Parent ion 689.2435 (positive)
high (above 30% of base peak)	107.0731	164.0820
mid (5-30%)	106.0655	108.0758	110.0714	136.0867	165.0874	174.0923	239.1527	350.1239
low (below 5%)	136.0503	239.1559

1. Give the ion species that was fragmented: [2M+H]+
2. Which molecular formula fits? C18H20N2O3S
3. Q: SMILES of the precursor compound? CC(=O)N1CCCc2ccc(S(=O)(=O)Nc3ccc(C)cc3)cc21
4. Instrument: Bruker timsTOF Pro 2
5. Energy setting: 60 eV
6. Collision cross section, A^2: 253.2
